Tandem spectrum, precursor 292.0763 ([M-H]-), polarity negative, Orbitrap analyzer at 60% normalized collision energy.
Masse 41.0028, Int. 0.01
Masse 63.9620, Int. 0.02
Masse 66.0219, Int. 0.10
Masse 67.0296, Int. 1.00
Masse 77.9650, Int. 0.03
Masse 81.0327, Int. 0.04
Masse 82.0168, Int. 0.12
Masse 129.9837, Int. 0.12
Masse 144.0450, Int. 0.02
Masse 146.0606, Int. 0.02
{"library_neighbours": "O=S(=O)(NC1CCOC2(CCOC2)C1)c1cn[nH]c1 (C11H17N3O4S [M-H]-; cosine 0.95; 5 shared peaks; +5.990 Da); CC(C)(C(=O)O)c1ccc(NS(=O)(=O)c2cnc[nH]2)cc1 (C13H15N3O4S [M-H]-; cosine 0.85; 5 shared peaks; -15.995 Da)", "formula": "C13H15N3O3S", "smiles": "COc1cccc2c1CCC2NS(=O)(=O)c1cn[nH]c1"}
